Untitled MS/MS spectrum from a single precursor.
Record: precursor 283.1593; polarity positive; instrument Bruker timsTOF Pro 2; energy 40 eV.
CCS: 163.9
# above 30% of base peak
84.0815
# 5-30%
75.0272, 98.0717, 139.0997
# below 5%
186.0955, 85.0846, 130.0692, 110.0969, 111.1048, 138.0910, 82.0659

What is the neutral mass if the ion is [M+H]+? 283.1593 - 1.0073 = 282.1520 Da.
Got 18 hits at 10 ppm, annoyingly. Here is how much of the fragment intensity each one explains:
C10H23FN4O2S -2.0 ppm, 96%
C13H22N4OS +2.1 ppm, 97%
C11H27N2O2PS -3.8 ppm, 96%
Given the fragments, C13H22N4OS is the most plausible formula (+2.1 ppm; RDBE 5).
Product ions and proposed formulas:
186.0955 C9H16NOS+, loss of C4H7N3
98.0717 C4H8N3+, loss of C9H15NOS
84.0815 C5H10N+, loss of C8H13N3OS; tetrahydropyridinium (piperidine type)
75.0272 C3H7S+, loss of C10H16N4O
Fragment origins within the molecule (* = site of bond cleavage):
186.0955 *C1CCCN(C(=O)C(C)SC)C1
98.0717 *n1nc(C)nc1C
84.0815 *C1CCCN(*)C1
75.0272 *C(C)SC
The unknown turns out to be 1-[3-(3,5-dimethyl-1H-1,2,4-triazol-1-yl)piperidin-1-yl]-2-(methylsulfanyl)propan-1-one; its formula is C13H22N4OS and its SMILES is CSC(C)C(=O)N1CCCC(n2nc(C)nc2C)C1.
Any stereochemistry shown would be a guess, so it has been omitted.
